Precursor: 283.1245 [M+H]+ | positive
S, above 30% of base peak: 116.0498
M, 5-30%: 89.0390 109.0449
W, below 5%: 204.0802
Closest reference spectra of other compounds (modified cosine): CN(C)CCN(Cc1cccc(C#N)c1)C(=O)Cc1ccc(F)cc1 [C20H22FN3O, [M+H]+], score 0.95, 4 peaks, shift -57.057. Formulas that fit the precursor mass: C11H23ClN2O2S (+1.2 ppm), C17H15FN2O (+1.4 ppm), C9H14N8O3 (-5.9 ppm); 27 CHNOPSFCl formulas within 10 ppm. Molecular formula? C17H15FN2O. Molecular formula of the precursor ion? C17H16FN2O+. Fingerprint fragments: 109.0449 = fluorobenzyl. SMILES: CN(Cc1cccc(C#N)c1)C(=O)Cc1ccc(F)cc1. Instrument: Bruker timsTOF Pro 2. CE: 40 eV. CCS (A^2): 170.7.
